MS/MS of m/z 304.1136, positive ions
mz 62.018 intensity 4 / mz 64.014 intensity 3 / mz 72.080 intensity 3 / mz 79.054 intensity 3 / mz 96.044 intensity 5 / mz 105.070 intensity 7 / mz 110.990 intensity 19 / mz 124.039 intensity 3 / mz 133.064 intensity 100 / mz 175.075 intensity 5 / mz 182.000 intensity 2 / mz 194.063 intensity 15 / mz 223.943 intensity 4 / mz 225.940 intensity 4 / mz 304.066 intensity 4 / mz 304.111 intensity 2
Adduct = [M+H]+
Candidate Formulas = C17H15F2NO2 (-2.5 ppm), C12H21N3O2S2 (-3.9 ppm), C9H23Cl2N5S (+4.0 ppm), C10H20F3N3S2 (+4.1 ppm); 23 CHNOPSFCl formulas within 5 ppm
Formula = C17H15F2NO2
Fragments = 175.075 C11H11O2+, 133.064 C9H9O+, 105.070 C8H9+
Smiles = O=C(CCc1ccc2c(c1)CCO2)Nc1cc(F)ccc1F
Instrument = Orbitrap ID-X
Collision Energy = NCE 20/30/60 merged
